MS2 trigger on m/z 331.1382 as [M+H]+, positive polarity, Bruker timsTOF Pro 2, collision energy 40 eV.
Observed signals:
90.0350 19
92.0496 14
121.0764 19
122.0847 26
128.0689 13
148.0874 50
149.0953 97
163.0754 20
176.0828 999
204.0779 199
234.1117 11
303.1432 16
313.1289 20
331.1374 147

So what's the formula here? C14H17F3N4O2. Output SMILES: Cc1nc2cc(=O)[nH]n2c(C)c1CC(=O)N(C)CCC(F)(F)F. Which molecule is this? 2-{5,7-dimethyl-2-oxo-1H,2H-pyrazolo[1,5-a]pyrimidin-6-yl}-N-methyl-N-(3,3,3-trifluoropropyl)acetamide.
